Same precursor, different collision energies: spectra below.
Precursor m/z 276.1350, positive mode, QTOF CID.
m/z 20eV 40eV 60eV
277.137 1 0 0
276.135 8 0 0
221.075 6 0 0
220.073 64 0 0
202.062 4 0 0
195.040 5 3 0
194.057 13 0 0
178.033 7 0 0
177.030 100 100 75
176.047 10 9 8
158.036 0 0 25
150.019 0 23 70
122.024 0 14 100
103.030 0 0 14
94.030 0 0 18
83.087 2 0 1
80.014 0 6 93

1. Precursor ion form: [M+H]+
2. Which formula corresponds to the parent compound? C14H17N3O3
3. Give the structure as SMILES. Cc1oc2nc[nH]c(=O)c2c1C(=O)NC(C)CC1CC1
